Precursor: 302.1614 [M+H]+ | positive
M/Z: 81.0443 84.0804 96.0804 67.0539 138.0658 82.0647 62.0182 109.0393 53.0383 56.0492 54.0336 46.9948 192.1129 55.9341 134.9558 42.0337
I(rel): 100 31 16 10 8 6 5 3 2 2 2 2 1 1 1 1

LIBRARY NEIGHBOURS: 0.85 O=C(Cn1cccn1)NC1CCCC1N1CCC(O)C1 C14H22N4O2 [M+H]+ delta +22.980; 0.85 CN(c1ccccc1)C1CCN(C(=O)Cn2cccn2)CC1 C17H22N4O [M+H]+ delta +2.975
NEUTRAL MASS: 301.1539
FORMULA: C15H19N5O2
FRAGMENTS: 138.0658 C6H8N3O+; 109.0393 C5H5N2O+; 96.0804 C6H10N+; 84.0804 C5H10N+; 82.0647 C5H8N+; 81.0443 C4H5N2+; 67.0539 C5H7+
SMILES: Cc1ccc(OC2CCCN(C(=O)Cn3cccn3)C2)nn1
INSTRUMENT: Orbitrap ID-X
COLLISION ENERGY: NCE 60
